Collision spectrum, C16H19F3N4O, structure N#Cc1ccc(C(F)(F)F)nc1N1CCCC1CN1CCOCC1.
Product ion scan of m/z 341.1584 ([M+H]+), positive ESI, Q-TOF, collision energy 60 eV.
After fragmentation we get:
100.0766;15 "C5H10NO+"
126.0159;12
151.0115;16
153.0270;47
168.0377;14
171.0174;91 "C7H2F3N2+"
173.0324;18 "C7H4F3N2+"
180.0377;100
186.0458;12 "C10H5FN3+"
198.0282;12 "C8H3F3N3+"
200.0436;63 "C8H5F3N3+"
206.0531;24
212.0450;41 "C9H5F3N3+"
217.0570;15 "C12H7F2N2+"
226.0593;52 "C10H7F3N3+"
254.0906;22 "C12H11F3N3+"
Ion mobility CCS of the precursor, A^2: 170.0
